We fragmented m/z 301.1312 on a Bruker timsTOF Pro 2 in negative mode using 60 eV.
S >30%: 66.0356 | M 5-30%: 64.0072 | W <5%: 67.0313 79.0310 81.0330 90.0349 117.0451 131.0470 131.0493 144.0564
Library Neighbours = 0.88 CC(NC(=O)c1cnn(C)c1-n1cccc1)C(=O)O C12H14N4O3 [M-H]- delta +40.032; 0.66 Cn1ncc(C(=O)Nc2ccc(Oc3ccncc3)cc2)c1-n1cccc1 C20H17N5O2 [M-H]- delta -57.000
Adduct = [M-H]-
Neutral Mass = 302.1379
Formula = C15H18N4O3
Precursor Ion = C15H17N4O3-
Smiles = Cn1ncc(C(=O)NC2CCC(C(=O)O)C2)c1-n1cccc1
